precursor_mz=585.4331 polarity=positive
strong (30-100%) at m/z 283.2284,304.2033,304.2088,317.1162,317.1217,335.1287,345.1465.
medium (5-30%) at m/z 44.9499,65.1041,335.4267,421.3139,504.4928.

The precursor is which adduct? [2M+Na]+
Suggest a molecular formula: C14H27N5O
Which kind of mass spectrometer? Bruker timsTOF Pro 2
CE: 20 eV
CCS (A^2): 242.5
